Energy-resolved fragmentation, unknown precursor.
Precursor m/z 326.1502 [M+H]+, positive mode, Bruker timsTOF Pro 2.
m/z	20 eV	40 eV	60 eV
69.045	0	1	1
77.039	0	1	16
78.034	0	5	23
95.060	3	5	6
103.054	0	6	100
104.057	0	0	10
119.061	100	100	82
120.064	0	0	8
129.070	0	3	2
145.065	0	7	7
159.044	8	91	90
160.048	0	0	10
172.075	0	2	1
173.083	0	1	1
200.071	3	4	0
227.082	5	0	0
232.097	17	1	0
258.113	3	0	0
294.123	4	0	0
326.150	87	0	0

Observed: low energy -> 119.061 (C7H7N2+) base peak; high energy -> 103.054 (C8H7+) base peak.
Question: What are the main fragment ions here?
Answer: 232.097 C13H14NO3+, 159.044 C10H7O2+, 119.061 C7H7N2+, 103.054 C8H7+, 78.034 C5H4N+, 77.039 C6H5+
Question: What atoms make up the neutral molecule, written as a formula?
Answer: C18H19N3O3
Question: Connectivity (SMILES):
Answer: C(=O)(c1cc2cccc(C)c2o1)N1CC(OC)CC1c1ncc[nH]1
